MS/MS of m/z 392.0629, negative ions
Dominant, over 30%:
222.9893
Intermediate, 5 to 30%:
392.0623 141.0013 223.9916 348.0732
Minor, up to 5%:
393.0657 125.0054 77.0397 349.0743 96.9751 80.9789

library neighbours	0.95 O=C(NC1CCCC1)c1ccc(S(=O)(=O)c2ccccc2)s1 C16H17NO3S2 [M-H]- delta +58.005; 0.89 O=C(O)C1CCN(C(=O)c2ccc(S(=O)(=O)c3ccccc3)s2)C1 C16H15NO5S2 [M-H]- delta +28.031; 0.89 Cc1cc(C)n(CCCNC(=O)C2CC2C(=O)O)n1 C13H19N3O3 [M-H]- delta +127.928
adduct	[M-H]-
formula	C18H19NO5S2
fragments	348.0732 C17H18NO3S2-; 222.9893 C10H7O2S2-; 141.0013 C6H5O2S-; 125.0054 C6H5OS-
name	rac-(2R,3R)-1-[5-(benzenesulfonyl)thiophene-2-carbonyl]-2-methylpiperidine-3-carboxylic acid
smiles	CC1C(C(=O)O)CCCN1C(=O)c1ccc(S(=O)(=O)c2ccccc2)s1
instrument	Bruker timsTOF Pro 2
collision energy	20/40/60 eV combined
ccs	193.6
